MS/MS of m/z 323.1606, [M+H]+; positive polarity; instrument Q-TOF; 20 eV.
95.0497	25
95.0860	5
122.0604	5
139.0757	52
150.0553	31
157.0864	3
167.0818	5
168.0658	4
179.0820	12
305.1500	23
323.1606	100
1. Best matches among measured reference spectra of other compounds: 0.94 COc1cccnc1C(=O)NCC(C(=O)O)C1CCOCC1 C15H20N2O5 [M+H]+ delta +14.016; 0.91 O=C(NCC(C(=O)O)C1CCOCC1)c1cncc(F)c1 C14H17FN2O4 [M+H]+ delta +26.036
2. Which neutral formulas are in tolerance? C16H22N2O5 (+1.4 ppm), C13H23FN2O6 (-2.1 ppm), C9H20ClFN10 (-3.6 ppm), C11H23ClF4N4 (-4.4 ppm); 38 CHNOPSFCl formulas within 10 ppm
3. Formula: C16H22N2O5
4. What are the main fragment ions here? 305.1500 C16H21N2O4+; 179.0820 C9H11N2O2+; 167.0818 C8H11N2O2+; 150.0553 C8H8NO2+; 139.0757 C8H11O2+; 122.0604 C7H8NO+; 95.0860 C7H11+; 95.0497 C6H7O+
5. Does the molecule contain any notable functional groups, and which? carboxylic acid; amide; pyridine
6. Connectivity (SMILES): CCOc1cccnc1C(=O)NCC(C(=O)O)C1CCOCC1
